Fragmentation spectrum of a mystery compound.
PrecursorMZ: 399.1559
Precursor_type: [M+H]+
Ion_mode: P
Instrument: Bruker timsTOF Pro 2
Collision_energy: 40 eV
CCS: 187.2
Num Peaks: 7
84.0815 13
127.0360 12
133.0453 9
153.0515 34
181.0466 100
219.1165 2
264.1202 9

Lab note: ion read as [M+H]+, so M = 399.1559 - 1.0073 = 398.1486 Da.
Of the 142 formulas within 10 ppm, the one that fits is C19H24F2N2O3S (+2.6 ppm, RDBE 8).
Taking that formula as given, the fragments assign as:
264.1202 C15H16F2NO+, loss of C4H9NO2S
181.0466 C10H7F2O+, loss of C9H18N2O2S
153.0515 C9H7F2+, loss of C10H18N2O3S
133.0453 C9H6F+, loss of C10H19FN2O3S
127.0360 C7H5F2+, loss of C12H20N2O3S
84.0815 C5H10N+, loss of C14H15F2NO3S; tetrahydropyridinium (piperidine type)
Observed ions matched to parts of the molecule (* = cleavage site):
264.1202 *C1CCN(C(=O)C2CC2c2c(F)cccc2F)CC1
181.0466 *C(=O)C1CC1c1c(F)cccc1F
153.0515 *C1CC1c1c(F)cccc1F
127.0360 *C(*)c1c(F)cccc1F
Solution: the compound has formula C19H24F2N2O3S and SMILES O=C(C1CC1c1c(F)cccc1F)N1CCC(N2CCS(=O)(=O)CC2)CC1.
